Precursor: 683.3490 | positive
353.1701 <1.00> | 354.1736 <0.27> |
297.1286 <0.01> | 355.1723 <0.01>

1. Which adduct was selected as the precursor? [2M+Na]+
2. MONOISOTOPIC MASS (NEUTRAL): 330.1804
3. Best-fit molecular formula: C16H22N6O2
4. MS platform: Bruker timsTOF Pro 2
5. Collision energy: 40 eV
6. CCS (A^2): 248.3
